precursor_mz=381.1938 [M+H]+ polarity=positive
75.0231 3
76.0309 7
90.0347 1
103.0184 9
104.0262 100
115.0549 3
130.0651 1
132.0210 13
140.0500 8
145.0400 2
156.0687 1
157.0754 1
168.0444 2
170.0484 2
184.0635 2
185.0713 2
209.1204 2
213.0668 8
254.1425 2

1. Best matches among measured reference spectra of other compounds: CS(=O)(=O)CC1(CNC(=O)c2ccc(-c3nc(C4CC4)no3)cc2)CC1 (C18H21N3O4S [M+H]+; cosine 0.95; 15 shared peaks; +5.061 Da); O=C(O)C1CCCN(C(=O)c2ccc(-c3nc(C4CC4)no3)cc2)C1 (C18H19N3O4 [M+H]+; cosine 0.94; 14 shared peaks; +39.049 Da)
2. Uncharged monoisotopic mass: 380.1848
3. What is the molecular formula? C21H24N4O3
4. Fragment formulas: 213.0668 C12H9N2O2+, 140.0500 C10H6N+, 103.0184 C7H3O+, 76.0309 C6H4+, 75.0231 C6H3+
5. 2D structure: O=C1CC(C2CCCCN2C(=O)c2ccc(-c3nc(C4CC4)no3)cc2)CN1
6. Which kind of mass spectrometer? Bruker timsTOF Pro 2
7. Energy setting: 60 eV
8. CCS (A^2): 201.4
